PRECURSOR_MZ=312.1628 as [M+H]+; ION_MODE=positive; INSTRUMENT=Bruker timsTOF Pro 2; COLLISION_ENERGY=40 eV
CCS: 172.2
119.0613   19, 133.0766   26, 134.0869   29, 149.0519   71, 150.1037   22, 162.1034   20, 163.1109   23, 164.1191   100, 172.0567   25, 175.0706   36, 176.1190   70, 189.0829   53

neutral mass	311.1546
candidate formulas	C17H18FN5 (+2.9 ppm), C12H24F2N3O2P (-6.1 ppm), C12H27ClN3O2P (+8.3 ppm); 25 CHNOPSFCl formulas within 10 ppm
formula	C17H18FN5
fragments	176.1190 C10H14N3+; 164.1191 C9H14N3+; 149.0519 C8H6FN2+
groups	aniline nitrogen; nitrile; benzene ring; pyrrolidine; aryl fluoride
smiles	CN(C)c1ccc(C2CCCN2c2ccc(F)cc2C#N)nn1
name	2-{2-[6-(dimethylamino)pyridazin-3-yl]pyrrolidin-1-yl}-5-fluorobenzonitrile
